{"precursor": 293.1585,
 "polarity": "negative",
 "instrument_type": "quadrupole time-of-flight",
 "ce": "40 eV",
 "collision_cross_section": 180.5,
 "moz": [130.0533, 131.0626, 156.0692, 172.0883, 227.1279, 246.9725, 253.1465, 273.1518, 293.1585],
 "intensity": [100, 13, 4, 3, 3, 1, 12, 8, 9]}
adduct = [M-H]-
formula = C15H20F2N4
smiles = C(F)(F)CN1CCCN(Cc2nc3ccccc3[nH]2)CC1
